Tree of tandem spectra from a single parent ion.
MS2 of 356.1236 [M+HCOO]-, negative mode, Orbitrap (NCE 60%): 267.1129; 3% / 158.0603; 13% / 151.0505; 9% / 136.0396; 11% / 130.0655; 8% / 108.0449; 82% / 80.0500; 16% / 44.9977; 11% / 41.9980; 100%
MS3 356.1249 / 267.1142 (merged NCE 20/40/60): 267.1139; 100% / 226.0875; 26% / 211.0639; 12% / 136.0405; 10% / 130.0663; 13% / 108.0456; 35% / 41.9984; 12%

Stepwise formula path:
C18H18N3O5-, minus C2H3NO3 gives C16H15N2O2-
1. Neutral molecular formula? C17H17N3O3
2. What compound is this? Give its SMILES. Cc1cc(C(=O)N2Cc3ccccc3CC2C(N)=O)cc(=O)[nH]1
3. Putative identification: (3S)-2-(2-hydroxy-6-methylpyridine-4-carbonyl)-1,2,3,4-tetrahydroisoquinoline-3-carboxamide
